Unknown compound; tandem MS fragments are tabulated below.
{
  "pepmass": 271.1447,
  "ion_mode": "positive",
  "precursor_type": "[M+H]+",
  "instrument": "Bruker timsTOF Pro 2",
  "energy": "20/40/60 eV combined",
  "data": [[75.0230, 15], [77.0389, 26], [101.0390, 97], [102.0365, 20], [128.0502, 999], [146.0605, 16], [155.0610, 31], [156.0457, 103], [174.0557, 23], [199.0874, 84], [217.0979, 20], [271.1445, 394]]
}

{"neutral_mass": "270.1368", "fragments": "199.0874 C12H11N2O+, 156.0457 C10H6NO+, 128.0502 C9H6N+", "formula": "C16H18N2O2", "groups": "amide; benzene ring; pyridine; morpholine", "smiles": "CCC1COCCN1C(=O)c1nccc2ccccc12"}
